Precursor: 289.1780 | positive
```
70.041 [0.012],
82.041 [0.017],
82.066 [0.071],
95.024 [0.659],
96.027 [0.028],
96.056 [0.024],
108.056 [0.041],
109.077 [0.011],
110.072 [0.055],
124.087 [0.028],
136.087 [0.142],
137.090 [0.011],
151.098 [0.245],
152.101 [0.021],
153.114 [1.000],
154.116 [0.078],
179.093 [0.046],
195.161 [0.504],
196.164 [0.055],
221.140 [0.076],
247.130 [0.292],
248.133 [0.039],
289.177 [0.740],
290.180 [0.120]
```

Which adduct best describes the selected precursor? [M+H]+. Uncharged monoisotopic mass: 288.1699. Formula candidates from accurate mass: C12H25N4O2P (-2.7 ppm), C14H20N6O (+3.0 ppm), C18H24O3 (-6.3 ppm); 15 CHNOPSFCl formulas within 10 ppm. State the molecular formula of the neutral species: C14H20N6O. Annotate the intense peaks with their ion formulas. 247.130 C11H15N6O+; 195.161 C10H19N4+; 153.114 C7H13N4+; 151.098 C7H11N4+; 95.024 C4H3N2O+. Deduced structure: n1cn(C(C)C)c(C2CCN(C(=O)c3cn[nH]c3)CC2)n1. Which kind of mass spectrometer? Bruker timsTOF Pro 2. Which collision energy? stepped 20/40/60 eV. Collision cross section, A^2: 168.2.
